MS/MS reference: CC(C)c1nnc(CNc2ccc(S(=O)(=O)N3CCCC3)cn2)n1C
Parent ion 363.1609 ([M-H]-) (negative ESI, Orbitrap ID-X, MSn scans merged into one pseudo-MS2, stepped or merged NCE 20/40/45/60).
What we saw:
strong (>30%): 363.1607 [C16H23N6O2S-]
medium (5-30%): 55.0297 95.0251 108.0329 119.0252 123.0199 137.0832 [C6H9N4-] 138.0911 [C6H10N4-] 214.1097 [C11H12N5-] 229.1326 230.1046 245.1278
